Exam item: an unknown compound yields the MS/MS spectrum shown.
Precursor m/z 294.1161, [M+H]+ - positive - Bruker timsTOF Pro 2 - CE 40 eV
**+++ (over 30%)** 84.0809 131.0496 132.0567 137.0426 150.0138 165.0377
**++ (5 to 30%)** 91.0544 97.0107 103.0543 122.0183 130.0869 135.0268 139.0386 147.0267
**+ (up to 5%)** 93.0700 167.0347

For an [M+H]+ ion, the uncharged species has mass 294.1161 - 1.0073 = 293.1088 Da.
How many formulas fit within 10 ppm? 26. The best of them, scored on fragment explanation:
C15H19NO3S +0.9 ppm, 99%
C8H16FN7O2S +6.1 ppm, 100%
C13H16FN5S -7.6 ppm, 85%
Parsimony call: C15H19NO3S (+0.9 ppm, RDBE 7) beats C8H16FN7O2S, which covers the fragments equally but needs more heteroatom kinds.
Identify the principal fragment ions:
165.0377 C9H9OS+, loss of C6H11NO2
150.0138 C8H6OS+, loss of C7H14NO2
137.0426 C8H9S+, loss of C7H11NO3
132.0567 C9H8O+, loss of C6H12NO2S
131.0496 C9H7O+, loss of C6H13NO2S
Bond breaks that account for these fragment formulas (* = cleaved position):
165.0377 *C(=O)C1CC1c1sccc1C
150.0138 *C(=O)C1CC1c1sccc1*
137.0426 *C1CC1c1sccc1C
Our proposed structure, Cc1ccsc1C1CC1C(=O)N1CCCCC1C(=O)O, matches the formula C15H19NO3S.
